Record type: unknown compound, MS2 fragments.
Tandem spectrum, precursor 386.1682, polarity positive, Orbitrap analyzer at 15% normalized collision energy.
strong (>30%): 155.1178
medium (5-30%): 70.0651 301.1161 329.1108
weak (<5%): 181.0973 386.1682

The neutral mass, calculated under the [M+H]+ assumption, is 386.1682 - 1.0073 = 385.1609 Da.
Taking C18H22F3N3O3 from the 45 candidates at 5 ppm (-1.0 ppm error, RDBE 8).
Observed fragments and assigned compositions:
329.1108 C15H16F3N2O3+, loss of C3H7N
301.1161 C14H16F3N2O2+, loss of C4H7NO
155.1178 C8H15N2O+, loss of C10H8F3NO2
70.0651 C4H8N+, loss of C14H15F3N2O3; pyrrolinium (proline/pyrrolidine immonium)
Everything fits O=C(NC1CC1)C1CCCN1C(=O)NCCc1ccc(OC(F)(F)F)cc1, a C18H22F3N3O3 molecule.
